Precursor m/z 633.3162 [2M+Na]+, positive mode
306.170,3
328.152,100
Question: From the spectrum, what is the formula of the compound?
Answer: C17H23NO4
Question: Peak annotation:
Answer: 328.152 C17H23NNaO4+
Question: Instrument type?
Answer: Bruker timsTOF Pro 2
Question: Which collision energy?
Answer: 20 eV
Question: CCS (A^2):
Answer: 246.5
